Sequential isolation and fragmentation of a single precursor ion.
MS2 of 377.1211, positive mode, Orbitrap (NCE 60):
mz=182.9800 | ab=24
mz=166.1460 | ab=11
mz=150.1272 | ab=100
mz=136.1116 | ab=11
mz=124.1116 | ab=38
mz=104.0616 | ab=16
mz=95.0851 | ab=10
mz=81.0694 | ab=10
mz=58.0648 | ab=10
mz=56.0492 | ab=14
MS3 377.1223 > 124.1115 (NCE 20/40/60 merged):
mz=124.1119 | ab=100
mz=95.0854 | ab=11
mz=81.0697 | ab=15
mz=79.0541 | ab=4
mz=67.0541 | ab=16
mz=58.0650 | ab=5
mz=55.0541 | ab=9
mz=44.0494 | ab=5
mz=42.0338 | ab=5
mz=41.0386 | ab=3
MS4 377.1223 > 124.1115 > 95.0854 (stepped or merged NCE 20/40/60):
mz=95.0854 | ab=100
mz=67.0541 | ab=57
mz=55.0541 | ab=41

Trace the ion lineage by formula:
C19H26BrN2O+ -(C11H12BrNO)-> C8H14N+ -(CH3N)-> C7H11+
ADDUCT	[M+H]+
FORMULA	C19H25BrN2O
SMILES	O=C(CCc1ccccc1Br)N1CC(N2CC3CCCC3C2)C1
